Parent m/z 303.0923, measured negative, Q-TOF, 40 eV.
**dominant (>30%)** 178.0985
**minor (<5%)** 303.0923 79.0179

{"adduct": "[M-H]-", "formula": "C14H16N4O2S", "rdbe": "9", "smiles": "O=C(Nc1nnc(-c2ccco2)s1)N1CC2CCCC2C1"}
